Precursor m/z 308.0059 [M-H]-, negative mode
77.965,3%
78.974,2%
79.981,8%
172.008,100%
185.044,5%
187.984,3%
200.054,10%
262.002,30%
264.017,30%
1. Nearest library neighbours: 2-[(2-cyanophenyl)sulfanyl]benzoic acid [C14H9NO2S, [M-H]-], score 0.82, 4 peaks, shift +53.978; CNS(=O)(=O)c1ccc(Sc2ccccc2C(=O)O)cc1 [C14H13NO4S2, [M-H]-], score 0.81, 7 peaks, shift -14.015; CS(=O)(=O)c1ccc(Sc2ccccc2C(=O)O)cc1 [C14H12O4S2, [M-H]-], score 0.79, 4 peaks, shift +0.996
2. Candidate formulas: C13H11NO4S2 (+0.7 ppm), C16H8ClN3S (+1.4 ppm), C15H5FN3O2P (+9.2 ppm), C7H11ClF3N3O3S (-9.7 ppm); 68 CHNOPSFCl formulas within 10 ppm
3. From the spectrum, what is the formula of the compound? C13H11NO4S2
4. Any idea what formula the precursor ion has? C13H10NO4S2-
5. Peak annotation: 264.017 C12H10NO2S2-; 262.002 C12H8NO2S2-; 187.984 C6H6NO2S2-; 185.044 C12H9S-; 79.981 H2NO2S-
6. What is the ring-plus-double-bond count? 9
7. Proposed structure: NS(=O)(=O)c1ccc(Sc2ccccc2C(=O)O)cc1
8. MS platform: Bruker timsTOF Pro 2
9. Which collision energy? 20 eV
10. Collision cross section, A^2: 159.4
